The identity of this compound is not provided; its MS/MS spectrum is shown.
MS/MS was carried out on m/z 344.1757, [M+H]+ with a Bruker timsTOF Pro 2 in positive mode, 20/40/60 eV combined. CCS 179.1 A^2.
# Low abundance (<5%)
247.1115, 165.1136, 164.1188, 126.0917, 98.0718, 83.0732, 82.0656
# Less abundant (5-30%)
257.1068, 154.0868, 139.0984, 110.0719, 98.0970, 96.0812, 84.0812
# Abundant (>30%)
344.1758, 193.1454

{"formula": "C14H25N5O3S", "smiles": "CCc1nc(CN2CCCC(S(=O)(=O)N3CCOCC3)C2)n[nH]1"}
